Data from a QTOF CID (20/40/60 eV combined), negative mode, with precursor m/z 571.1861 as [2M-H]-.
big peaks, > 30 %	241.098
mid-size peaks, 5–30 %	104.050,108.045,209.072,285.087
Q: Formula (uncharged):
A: C15H14N2O4
Q: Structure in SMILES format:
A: COc1ccc(C(=O)NC(C(=O)O)c2ccccc2)cn1
